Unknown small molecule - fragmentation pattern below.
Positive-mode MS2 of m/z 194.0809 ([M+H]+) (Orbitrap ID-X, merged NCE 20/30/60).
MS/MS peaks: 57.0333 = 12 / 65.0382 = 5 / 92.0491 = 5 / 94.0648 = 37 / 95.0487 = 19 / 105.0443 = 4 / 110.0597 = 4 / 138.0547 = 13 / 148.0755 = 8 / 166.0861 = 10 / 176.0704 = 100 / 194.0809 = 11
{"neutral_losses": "H2O (water) to 176.0704", "formula": "C10H11NO3", "smiles": "CCC(=O)Nc1cccc(C(=O)O)c1"}
